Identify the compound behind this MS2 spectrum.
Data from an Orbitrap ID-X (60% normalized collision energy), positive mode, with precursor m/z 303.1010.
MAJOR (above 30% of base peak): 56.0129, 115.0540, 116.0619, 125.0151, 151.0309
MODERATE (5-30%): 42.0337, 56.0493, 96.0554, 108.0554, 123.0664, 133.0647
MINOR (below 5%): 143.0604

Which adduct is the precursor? [M+H]+. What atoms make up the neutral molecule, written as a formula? C15H15ClN4O. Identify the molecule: 7-[1-(3-chlorophenyl)cyclopropanecarbonyl]-5H,6H,7H,8H-[1,2,4]triazolo[1,5-a]pyrazine. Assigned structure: O=C(N1CCn2ncnc2C1)C1(c2cccc(Cl)c2)CC1.
